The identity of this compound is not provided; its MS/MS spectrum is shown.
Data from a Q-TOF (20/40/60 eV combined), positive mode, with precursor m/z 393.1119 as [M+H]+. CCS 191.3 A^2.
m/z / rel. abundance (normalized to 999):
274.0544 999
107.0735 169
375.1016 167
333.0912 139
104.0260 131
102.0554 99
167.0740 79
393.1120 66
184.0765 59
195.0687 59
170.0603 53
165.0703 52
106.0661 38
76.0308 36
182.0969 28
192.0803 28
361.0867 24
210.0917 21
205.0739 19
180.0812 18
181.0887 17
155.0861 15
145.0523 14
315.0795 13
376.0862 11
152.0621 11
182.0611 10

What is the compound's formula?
C18H20N2O6S
Best-matching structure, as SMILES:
c1ccc(S(=O)(=O)Nc2cccc(C)c2)cc1C(=O)NC(CO)C(=O)OC
